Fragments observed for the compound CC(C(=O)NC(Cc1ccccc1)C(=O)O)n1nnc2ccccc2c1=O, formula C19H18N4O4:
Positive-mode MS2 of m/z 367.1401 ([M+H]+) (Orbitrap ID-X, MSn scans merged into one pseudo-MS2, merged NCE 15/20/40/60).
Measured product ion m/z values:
S [over 30%]: 65.0385, 77.0384 [C6H5+], 121.0283, 129.0697, 146.0600 [C9H8NO+], 146.0963 [C10H12N+], 192.1019 [C11H14NO2+]
M [5 to 30%]: 51.0229, 91.0540 [C7H7+], 118.0649 [C8H8N+], 120.0806 [C8H10N+], 128.0619, 164.0706 [C9H10NO2+], 174.0914 [C11H12NO+], 176.0620, 222.0915
